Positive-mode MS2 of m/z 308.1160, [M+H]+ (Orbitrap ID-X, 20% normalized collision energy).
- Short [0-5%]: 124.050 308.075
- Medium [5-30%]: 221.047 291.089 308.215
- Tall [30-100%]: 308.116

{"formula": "C15H18ClN3O2", "name": "3-[(3-chloro-6-methoxyquinolin-4-yl)amino]-2,2-dimethylpropanamide", "smiles": "COc1ccc2ncc(Cl)c(NCC(C)(C)C(N)=O)c2c1"}
